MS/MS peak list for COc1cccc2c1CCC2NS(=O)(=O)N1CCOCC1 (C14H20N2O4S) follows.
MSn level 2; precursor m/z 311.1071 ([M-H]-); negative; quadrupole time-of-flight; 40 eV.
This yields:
{"peak_list": [[63.9623, 21, "O2S-"], [77.9654, 40, "NO2S-"], [78.9734, 4, "HNO2S-"], [79.9802, 5, "H2NO2S-"], [130.0417, 6, "C9H6O-"], [135.0254, 8], [144.0452, 7, "C9H6NO-"], [147.0424, 2], [150.0227, 6, "C4H8NO3S-"], [160.0773, 9, "C10H10NO-"], [165.0343, 100], [206.0272, 4, "C10H8NO2S-"], [206.0324, 4], [226.0576, 3], [267.0803, 6, "C12H15N2O3S-"], [311.1095, 5, "C14H19N2O4S-"]]}
